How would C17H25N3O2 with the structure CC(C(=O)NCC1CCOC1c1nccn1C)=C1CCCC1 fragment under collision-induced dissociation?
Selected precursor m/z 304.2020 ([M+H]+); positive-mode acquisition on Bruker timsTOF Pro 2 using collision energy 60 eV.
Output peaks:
+++, >30%	95.0859 [C7H11+]
++, 5-30%	67.0543 [C5H7+]; 77.0387 [C6H5+]; 91.0546 [C7H7+]; 93.0701 [C7H9+]; 107.0609 [C6H7N2+]; 120.0684 [C7H8N2+]; 121.0762 [C7H9N2+]; 122.0843 [C7H10N2+]; 123.0809 [C8H11O+]; 123.0923 [C7H11N2+]; 133.0767 [C8H9N2+]; 134.0847 [C8H10N2+]; 135.0922 [C8H11N2+]; 153.1028 [C8H13N2O+]
+, <5%	80.0620 [C6H8+]; 83.0606 [C4H7N2+]; 96.0688 [C5H8N2+]; 111.0550 [C5H7N2O+]; 119.0603 [C7H7N2+]
CCS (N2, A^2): 176.0
